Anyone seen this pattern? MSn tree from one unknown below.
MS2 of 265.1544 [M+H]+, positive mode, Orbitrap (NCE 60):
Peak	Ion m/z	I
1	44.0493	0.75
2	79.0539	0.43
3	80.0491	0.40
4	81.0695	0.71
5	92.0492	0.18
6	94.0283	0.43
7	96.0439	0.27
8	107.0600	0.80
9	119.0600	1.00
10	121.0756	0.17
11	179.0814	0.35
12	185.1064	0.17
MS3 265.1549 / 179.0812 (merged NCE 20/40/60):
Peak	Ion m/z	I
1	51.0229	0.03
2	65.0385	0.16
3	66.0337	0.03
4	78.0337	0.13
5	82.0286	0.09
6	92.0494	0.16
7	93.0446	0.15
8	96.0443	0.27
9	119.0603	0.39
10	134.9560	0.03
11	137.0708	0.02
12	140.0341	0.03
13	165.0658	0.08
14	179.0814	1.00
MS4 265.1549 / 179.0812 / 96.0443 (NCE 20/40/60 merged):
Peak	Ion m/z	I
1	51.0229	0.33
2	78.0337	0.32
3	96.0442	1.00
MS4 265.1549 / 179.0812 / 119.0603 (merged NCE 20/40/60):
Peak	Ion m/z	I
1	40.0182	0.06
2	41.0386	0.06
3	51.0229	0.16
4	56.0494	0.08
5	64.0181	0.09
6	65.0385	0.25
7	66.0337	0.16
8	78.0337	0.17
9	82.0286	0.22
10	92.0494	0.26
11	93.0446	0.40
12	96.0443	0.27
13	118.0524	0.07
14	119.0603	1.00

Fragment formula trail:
C14H21N2O3+, minus C5H10O gives C9H11N2O2+, minus C4H5NO gives C5H6NO+
C14H21N2O3+, minus C5H10O gives C9H11N2O2+, minus C2H4O2 gives C7H7N2+
1. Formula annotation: C14H20N2O3
2. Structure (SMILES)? COC(=O)c1cccc(N(C)CC2CCCC2O)n1
3. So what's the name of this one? methyl 6-{[(2-hydroxycyclopentyl)methyl](methyl)amino}pyridine-2-carboxylate
